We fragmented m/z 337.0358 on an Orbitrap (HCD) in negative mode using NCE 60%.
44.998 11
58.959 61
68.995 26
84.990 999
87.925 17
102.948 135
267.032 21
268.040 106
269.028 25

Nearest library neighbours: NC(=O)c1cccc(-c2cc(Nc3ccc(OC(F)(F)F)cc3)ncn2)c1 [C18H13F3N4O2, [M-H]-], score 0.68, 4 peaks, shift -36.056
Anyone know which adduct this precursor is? [M-H]-
Neutral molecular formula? C16H10ClF3N2O
Fragment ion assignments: 84.990 CF3O-
Candidate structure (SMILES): FC(F)(F)Oc1ccc(Nc2ccc3cccc(Cl)c3n2)cc1
